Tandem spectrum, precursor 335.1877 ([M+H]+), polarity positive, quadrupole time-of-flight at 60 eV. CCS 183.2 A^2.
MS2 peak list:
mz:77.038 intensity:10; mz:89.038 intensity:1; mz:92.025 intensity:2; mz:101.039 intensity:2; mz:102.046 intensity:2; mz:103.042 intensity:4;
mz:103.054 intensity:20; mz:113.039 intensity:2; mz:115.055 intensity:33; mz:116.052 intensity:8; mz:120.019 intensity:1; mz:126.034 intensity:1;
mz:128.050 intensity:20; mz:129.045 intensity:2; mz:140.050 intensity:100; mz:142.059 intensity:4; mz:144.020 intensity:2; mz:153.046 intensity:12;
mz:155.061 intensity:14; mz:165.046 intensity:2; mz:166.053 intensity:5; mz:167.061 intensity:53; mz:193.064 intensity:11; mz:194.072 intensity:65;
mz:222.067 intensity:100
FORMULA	C20H22N4O
GROUPS	amide; benzene ring; pyrazole; pyrimidine
SMILES	C1CCC1N(C(=O)c1cnn2c(-c3ccccc3)ccnc12)C(C)C
